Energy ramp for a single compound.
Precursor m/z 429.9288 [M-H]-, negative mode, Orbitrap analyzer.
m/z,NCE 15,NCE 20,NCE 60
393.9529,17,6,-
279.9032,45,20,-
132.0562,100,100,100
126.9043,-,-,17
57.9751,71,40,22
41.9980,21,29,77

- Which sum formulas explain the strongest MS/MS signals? 393.9529 C14H9IN3OS-, 279.9032 C7H4ClINO-, 57.9751 CNS-, 41.9980 CNO-
- what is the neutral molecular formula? C14H11ClIN3OS
- Translate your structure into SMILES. Cc1ccnc(NC(=S)NC(=O)c2cc(I)ccc2Cl)c1
